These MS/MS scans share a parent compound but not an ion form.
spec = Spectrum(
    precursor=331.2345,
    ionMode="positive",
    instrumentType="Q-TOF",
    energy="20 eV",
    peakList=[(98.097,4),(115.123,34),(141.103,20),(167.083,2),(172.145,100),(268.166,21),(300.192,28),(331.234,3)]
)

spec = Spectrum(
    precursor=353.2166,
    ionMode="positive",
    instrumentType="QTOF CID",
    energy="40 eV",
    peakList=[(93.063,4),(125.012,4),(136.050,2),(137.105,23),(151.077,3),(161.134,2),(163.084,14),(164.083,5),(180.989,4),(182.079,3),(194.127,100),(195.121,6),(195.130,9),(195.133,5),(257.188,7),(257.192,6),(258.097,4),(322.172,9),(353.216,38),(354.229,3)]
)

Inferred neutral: 330.2272 from 331.2345 as [M+H]+; 330.2274 from 353.2166 as [M+Na]+
Formula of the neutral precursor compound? C15H30N4O4
Annotate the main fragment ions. from the [M+Na]+ precursor, 322.172 C14H25N3NaO4+, 257.188 C13H25N2O3+, 194.127 C8H17N3NaO+, 163.084 C7H12N2NaO+, 137.105 C6H14N2Na+
Any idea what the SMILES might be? CNC(=O)NCC1CCCCN1C(=O)NC(CCOC)COC
